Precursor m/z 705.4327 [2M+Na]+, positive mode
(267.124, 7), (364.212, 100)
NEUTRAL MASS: 341.2216
FORMULA: C19H27N5O
FRAGMENTS: 364.212 C19H27N5NaO+; 267.124 C15H15N4O+
SMILES: CC(C)CN(C(=O)c1ncn(-c2ccccc2)n1)C1CCN(C)CC1
NAME: N-(1-methylpiperidin-4-yl)-N-(2-methylpropyl)-1-phenyl-1H-1,2,4-triazole-3-carboxamide
INSTRUMENT: Bruker timsTOF Pro 2
COLLISION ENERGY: stepped 20/40/60 eV
CCS: 282.9
